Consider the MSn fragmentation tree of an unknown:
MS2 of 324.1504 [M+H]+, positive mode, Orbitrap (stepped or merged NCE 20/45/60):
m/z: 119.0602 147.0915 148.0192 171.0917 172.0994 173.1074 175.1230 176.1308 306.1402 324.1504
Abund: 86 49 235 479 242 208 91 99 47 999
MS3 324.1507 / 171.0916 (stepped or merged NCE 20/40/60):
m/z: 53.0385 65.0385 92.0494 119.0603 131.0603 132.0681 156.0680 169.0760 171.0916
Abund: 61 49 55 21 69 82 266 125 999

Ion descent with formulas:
C19H19FN3O+, minus C8H8FNO gives C11H11N2+
{"formula": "C19H18FN3O", "smiles": "N#Cc1ccc(C(=O)Nc2ccccc2N2CCCCC2)c(F)c1"}
